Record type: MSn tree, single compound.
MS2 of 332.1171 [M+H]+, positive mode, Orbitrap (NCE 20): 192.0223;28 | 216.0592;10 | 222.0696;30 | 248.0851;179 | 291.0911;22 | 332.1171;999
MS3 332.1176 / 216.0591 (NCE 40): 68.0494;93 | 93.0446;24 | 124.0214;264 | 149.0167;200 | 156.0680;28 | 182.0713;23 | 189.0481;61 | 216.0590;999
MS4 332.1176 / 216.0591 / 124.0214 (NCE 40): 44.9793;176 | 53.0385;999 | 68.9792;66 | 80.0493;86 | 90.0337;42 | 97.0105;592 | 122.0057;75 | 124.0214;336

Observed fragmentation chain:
C15H18N5O2S+, minus C4H8N2O2 gives C11H10N3S+
1. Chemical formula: C15H17N5O2S
2. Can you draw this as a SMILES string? COC1CC(c2nnc(C)o2)N(c2ncnc3sc(C)cc23)C1
